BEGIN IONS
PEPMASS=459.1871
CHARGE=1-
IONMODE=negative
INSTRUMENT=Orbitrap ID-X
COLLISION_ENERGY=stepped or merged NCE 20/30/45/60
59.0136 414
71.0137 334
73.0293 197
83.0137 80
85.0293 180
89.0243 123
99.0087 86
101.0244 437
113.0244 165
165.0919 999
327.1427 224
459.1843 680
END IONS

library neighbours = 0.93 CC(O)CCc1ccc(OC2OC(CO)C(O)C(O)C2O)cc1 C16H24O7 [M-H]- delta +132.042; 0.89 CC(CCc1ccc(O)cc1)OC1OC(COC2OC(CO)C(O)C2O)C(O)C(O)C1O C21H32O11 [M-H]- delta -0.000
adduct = [M-H]-
formula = C21H32O11
fragments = 165.0919 C10H13O2-, 113.0244 C5H5O3-, 101.0244 C4H5O3-, 89.0243 C3H5O3-, 85.0293 C4H5O2-, 73.0293 C3H5O2-, 71.0137 C3H3O2-, 59.0136 C2H3O2-
class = Fatty acyl glycosides
np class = Shikimates and Phenylpropanoids > Phenylethanoids (C6-C2)
smiles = CC(CCc1ccc(O)cc1)OC1OC(COC2OCC(O)(CO)C2O)C(O)C(O)C1O
